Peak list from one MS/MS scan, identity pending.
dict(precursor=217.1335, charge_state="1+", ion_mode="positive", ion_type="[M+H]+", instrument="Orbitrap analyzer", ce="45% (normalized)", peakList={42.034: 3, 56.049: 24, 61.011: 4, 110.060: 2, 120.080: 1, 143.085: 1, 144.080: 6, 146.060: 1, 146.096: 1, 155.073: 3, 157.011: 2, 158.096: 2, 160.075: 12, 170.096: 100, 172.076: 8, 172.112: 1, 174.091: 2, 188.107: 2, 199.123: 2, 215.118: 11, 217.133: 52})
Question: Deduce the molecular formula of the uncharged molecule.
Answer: C13H16N2O
Question: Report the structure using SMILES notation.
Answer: C12(CCNCC1)C(=O)Nc1cc(C)ccc12
Question: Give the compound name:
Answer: 6-Methylspiro[indoline-3,4'-piperidin]-2-one
